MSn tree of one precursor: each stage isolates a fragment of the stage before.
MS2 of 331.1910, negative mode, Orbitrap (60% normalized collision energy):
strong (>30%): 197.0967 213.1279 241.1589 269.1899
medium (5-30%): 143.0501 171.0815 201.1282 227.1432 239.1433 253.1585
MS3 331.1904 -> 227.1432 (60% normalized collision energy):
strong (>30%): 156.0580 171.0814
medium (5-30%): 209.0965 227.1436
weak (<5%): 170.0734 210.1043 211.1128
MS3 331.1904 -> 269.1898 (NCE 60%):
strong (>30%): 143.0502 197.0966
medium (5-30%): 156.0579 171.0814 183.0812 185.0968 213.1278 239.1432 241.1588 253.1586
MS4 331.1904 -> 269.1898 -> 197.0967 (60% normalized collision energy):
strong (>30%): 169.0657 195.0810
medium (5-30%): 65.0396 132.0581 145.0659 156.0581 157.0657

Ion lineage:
C20H27O4- -(C4H8O3)-> C16H19O-
C20H27O4- -(CH2O3)-> C19H25O- -(C5H12)-> C14H13O-
Q: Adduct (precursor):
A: [M-H]-
Q: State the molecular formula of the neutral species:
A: C20H28O4
Q: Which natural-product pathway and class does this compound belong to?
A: Terpenoids > Diterpenoids > Pimarane and Isopimarane diterpenoids
Q: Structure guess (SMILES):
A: C=CC1(C)C=C2C(=O)CC3C(C)(C)CCCC3(C(=O)O)C2(O)CC1
Q: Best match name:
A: sphaeropsidin C
